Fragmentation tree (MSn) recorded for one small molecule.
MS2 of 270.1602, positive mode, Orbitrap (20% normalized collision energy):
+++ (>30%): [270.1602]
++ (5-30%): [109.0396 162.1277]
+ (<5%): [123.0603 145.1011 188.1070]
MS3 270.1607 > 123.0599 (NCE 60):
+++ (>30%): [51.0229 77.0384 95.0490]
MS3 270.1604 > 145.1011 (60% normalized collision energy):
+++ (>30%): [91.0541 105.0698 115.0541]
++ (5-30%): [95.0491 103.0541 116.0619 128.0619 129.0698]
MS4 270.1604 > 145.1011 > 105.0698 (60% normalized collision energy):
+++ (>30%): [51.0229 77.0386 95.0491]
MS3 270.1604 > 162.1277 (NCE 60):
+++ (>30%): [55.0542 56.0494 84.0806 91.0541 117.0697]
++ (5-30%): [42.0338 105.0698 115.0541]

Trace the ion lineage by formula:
C16H20N3O+ -(C5H7N3O)-> C11H13+ -(C3H4)-> C8H9+
C16H20N3O+ -(C5H4N2O)-> C11H16N+
- Selected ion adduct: [M+H]+
- Molecular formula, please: C16H19N3O
- Molecular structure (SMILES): Cc1[nH]ncc1C(=O)N1CCC(c2ccccc2)CC1
